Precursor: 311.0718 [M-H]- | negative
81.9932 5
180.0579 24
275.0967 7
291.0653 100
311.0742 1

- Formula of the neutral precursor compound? C13H14ClFN4O2
- Determine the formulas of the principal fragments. 291.0653 C13H12ClN4O2-, 275.0967 C13H12FN4O2-
- Which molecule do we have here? N-[2-(2-chloro-6-fluorophenyl)-2-methylpropyl]-5-oxo-2,5-dihydro-1H-1,2,4-triazole-3-carboxamide
- Which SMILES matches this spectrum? c1cc(F)c(C(C)(C)CNC(=O)c2nc(=O)[nH][nH]2)c(Cl)c1
- Which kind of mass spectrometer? Bruker timsTOF Pro 2
- CE: stepped 20/40/60 eV
- CCS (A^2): 173.9
